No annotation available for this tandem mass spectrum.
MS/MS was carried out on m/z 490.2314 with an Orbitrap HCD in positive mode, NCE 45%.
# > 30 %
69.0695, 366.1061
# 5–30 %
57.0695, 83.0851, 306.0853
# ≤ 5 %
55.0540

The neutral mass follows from [M+H]+ as 490.2314 - 1.0073 = 489.2241 Da.
Elemental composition C26H30F3N3O3 (+0.4 ppm, RDBE 12), picked from 99 formulas within 5 ppm.
Given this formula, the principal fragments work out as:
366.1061 C17H15F3N3O3+, loss of C9H16
306.0853 C15H11F3N3O+, loss of C11H20O2
83.0851 C6H11+, loss of C20H20F3N3O3
69.0695 C5H9+, loss of C21H22F3N3O3
57.0695 C4H9+, loss of C22H22F3N3O3; butyl cation
55.0540 C4H7+, loss of C22H24F3N3O3
Matched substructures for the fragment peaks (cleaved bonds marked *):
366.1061 *n1c(Nc2ccc(OC(F)(F)F)cc2)nc2cc(CCC(=O)O)ccc21
306.0853 *Cc1ccc2c(c1)nc(Nc1ccc(OC(F)(F)F)cc1)n2*
83.0851 *C(C)CC(*)(C)C
69.0695 *CC(C)(C)C*
Correct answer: CC1CC(n2c(Nc3ccc(OC(F)(F)F)cc3)nc3cc(CCC(=O)O)ccc32)CC(C)(C)C1 with formula C26H30F3N3O3
